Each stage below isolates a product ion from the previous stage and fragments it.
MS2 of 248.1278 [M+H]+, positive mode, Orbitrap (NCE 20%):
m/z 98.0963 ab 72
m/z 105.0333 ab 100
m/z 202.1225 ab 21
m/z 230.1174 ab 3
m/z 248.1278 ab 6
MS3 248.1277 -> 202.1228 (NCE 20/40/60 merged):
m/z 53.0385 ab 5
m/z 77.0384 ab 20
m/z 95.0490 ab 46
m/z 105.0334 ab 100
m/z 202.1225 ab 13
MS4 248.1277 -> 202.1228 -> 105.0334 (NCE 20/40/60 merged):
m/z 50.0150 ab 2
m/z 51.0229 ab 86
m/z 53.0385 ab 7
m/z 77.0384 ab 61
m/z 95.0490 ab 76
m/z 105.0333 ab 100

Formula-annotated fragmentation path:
C14H18NO3+ -(CH2O2)-> C13H16NO+ -(C6H11N)-> C7H5O+
FORMULA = C14H17NO3
SMILES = CC1(C(=O)O)CCCCN1C(=O)c1ccccc1
